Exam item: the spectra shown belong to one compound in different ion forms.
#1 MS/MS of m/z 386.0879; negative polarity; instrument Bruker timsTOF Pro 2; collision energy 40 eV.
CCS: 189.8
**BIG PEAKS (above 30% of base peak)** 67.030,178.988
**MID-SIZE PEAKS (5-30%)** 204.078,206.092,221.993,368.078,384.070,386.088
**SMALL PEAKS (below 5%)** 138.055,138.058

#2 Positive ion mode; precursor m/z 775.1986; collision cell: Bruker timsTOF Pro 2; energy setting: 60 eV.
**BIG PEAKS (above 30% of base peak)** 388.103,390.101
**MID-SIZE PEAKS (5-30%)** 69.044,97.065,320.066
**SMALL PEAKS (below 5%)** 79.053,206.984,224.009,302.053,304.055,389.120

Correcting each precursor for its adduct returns 387.0952 from 386.0879 as [M-H]-; 387.0957 from 775.1986 as [2M+H]+.
- Assigned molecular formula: C17H17ClF3N3O2
- For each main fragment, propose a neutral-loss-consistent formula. from the [2M+H]+ precursor, 388.103 C17H18ClF3N3O2+, 320.066 C14H14ClF3NO2+, 97.065 C6H9O+, 69.044 C3H5N2+
- Which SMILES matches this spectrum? O=C(NC1CC(Cn2ccnc2)CC1O)c1cc(Cl)cc(C(F)(F)F)c1
- Known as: rac-3-chloro-N-[(1R,2R)-2-hydroxy-4-[(1H-imidazol-1-yl)methyl]cyclopentyl]-5-(trifluoromethyl)benzamide
